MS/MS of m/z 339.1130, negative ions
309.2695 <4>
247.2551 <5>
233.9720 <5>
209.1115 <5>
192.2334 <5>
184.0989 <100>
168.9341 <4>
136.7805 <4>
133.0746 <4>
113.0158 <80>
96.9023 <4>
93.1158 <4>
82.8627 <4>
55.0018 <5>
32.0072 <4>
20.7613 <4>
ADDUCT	[M-H]-
CANDIDATE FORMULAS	C14H20N4O4S (-0.7 ppm), C12H22FN2O6P (+1.0 ppm), C14H18ClFN6O (-3.5 ppm), C11H21FN4O5S (-4.1 ppm); 72 CHNOPSFCl formulas within 10 ppm
FORMULA	C14H20N4O4S
SMILES	CN(C)C(=O)N1CCC(C(=O)NCc2nc(C(=O)O)cs2)CC1
INSTRUMENT	Bruker timsTOF Pro 2
COLLISION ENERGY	60 eV
CCS	193.6
